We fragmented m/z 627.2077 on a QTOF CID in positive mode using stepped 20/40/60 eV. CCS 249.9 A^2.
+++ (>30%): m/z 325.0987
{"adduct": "[2M+Na]+", "formula": "C16H18N2O2S"}
